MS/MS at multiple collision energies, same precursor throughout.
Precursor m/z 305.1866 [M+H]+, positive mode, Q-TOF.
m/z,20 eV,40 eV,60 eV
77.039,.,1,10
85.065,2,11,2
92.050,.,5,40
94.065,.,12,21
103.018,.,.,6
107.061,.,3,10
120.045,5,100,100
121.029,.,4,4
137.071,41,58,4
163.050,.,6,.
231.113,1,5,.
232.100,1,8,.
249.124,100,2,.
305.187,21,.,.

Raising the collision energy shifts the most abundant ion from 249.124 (C13H17N2O3+) to 120.045 (C7H6NO+).
- Proposed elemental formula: C17H24N2O3
- What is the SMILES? CC(C)(C)NC(=O)c1ccc(NC(=O)C2CCOCC2)cc1
